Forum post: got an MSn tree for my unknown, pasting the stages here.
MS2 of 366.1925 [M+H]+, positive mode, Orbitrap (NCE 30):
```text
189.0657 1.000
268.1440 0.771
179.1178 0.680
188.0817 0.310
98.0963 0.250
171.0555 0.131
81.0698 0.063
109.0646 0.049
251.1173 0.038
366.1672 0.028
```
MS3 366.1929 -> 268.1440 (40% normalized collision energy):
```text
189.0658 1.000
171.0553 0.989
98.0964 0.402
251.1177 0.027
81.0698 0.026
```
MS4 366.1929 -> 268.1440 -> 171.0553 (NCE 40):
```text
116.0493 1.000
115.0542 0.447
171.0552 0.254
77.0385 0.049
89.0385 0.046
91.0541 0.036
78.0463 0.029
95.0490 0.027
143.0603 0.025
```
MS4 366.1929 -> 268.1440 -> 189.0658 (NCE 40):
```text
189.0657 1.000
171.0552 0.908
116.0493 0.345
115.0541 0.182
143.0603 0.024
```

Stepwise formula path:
C20H24N5O2+ -(C4H6N2O)-> C16H18N3O+ -(C6H11N)-> C10H7N2O+
Give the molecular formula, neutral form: C20H23N5O2. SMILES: CCc1noc(C2(NC(=O)c3cc(-c4ccccc4)n[nH]3)CCCCC2)n1. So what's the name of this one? N-[1-(3-ETHYL-1,2,4-OXADIAZOL-5-YL)CYCLOHEXYL]-3-PHENYL-1H-PYRAZOLE-5-CARBOXAMIDE.
